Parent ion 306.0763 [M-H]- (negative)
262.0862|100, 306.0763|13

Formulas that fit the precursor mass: C9H19ClFNO7 (+0.5 ppm), C19H14FNS (+1.6 ppm), C11H10FN7O3 (+2.2 ppm), C18H13NO4 (-2.9 ppm), C11H18FN3O2S2 (+3.7 ppm); 29 CHNOPSFCl formulas within 5 ppm. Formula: C18H13NO4. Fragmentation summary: 262.0862 C17H12NO2-. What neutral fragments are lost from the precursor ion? CO2 (carbon dioxide) to 262.0862. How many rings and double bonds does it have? 13. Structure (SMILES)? c1cccc2nc(-c3ccc4c(c3)OCCO4)cc(C(=O)O)c12. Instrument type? Orbitrap ID-X. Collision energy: 20% (normalized).
